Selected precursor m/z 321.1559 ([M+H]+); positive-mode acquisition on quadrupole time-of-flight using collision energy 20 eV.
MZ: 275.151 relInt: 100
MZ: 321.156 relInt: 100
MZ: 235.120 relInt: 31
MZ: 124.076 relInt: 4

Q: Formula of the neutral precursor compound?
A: C15H20N4O4
Q: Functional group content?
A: carboxylic acid; amide; pyrazole
Q: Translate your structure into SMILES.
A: Cc1noc(C)c1C(C)C(=O)Nc1cnn(C(C)(C)C(=O)O)c1
